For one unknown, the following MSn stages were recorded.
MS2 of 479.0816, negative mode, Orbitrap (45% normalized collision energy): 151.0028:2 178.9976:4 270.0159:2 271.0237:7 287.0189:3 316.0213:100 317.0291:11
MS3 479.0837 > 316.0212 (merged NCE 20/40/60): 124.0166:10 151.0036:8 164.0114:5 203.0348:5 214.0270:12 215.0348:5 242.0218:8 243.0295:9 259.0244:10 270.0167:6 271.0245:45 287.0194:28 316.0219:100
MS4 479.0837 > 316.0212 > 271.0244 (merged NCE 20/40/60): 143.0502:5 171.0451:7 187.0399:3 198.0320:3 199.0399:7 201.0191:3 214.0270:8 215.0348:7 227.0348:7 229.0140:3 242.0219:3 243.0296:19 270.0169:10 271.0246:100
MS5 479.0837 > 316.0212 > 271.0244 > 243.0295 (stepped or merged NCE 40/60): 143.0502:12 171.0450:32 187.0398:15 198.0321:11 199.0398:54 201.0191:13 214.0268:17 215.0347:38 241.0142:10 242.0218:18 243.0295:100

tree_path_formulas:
C21H19O13- -(C6H11O5)-> C15H8O8- -(CHO2)-> C14H7O6- -(CO)-> C13H7O5-
adduct: [M-H]-
formula: C21H20O13
name: myricetin-3-O-hexoside
smiles: O=c1c(OC2OC(CO)C(O)C(O)C2O)c(-c2cc(O)c(O)c(O)c2)oc2cc(O)cc(O)c12
